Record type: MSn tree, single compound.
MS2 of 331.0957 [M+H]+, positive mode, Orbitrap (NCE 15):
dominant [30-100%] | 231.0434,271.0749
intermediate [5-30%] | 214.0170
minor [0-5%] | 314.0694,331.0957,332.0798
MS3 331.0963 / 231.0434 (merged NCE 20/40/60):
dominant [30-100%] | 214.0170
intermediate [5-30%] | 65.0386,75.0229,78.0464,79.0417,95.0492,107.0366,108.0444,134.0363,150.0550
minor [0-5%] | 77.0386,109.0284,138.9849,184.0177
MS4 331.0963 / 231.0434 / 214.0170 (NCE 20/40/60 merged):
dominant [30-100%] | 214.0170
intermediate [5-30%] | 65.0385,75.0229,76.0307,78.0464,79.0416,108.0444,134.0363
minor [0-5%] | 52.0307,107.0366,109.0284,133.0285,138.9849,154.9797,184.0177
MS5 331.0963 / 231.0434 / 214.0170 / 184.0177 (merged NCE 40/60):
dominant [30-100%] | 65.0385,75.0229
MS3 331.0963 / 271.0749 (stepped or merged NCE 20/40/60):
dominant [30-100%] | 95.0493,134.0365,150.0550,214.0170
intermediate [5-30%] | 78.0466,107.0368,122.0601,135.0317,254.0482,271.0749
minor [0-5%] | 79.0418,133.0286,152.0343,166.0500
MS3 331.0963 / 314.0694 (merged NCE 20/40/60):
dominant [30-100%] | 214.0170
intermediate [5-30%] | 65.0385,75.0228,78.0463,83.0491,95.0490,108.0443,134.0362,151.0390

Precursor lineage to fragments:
C13H19N2O6S+, minus C5H8O2 gives C8H11N2O4S+, minus H3N gives C8H8NO4S+, minus NO gives C8H8O3S+
C13H19N2O6S+, minus C2H4O2 gives C11H15N2O4S+
C13H19N2O6S+, minus H3N gives C13H16NO6S+
- Give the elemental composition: C13H18N2O6S
- Elucidated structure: COc1ccc(S(=O)(=O)NC(C)(C)CC(=O)O)cc1C(N)=O
